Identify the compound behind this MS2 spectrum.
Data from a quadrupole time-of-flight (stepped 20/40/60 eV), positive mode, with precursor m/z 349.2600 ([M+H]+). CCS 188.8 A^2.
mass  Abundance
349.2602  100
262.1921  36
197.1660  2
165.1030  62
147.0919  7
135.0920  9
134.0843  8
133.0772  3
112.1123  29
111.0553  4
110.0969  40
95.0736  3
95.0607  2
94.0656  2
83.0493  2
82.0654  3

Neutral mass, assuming [M+H]+: 349.2600 - 1.0073 = 348.2527 Da.
Within 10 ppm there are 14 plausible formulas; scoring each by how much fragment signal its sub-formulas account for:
C19H32N4O2 +0.6 ppm, 99%
C14H33ClN8 +3.0 ppm, 82%
C12H29FN10O +5.0 ppm, 63%
C17H31F3N4 +7.6 ppm, 54%
C15H28N10 +8.3 ppm, 66%
Assigning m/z 197.1660 as C11H21N2O+ works for C19H32N4O2; the same peak has no subformula in C14H33ClN8.
Top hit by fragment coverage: C19H32N4O2 [+0.6 ppm, RDBE 6]
So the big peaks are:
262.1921 C15H24N3O+, loss of morpholine (C4H9NO)
165.1030 C9H13N2O+, loss of C10H20N2O
147.0919 C9H11N2+, loss of C10H22N2O2
135.0920 C8H11N2+, loss of C11H22N2O2
134.0843 C8H10N2+, loss of C11H23N2O2
133.0772 C8H9N2+, loss of C11H24N2O2
112.1123 C7H14N+, loss of C12H19N3O2
111.0553 C5H7N2O+, loss of C14H26N2O
110.0969 C7H12N+, loss of C12H21N3O2
Substructures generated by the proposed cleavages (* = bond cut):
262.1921 *CC1CCN(CC2CCOC2c2nccn2C)CC1
165.1030 *CC1CCOC1c1nccn1C
112.1123 *CC1CCN(C*)CC1
111.0553 *OC(*)c1nccn1C
Hence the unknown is Cn1ccnc1C1OCCC1CN1CCC(CN2CCOCC2)CC1, corresponding to C19H32N4O2.
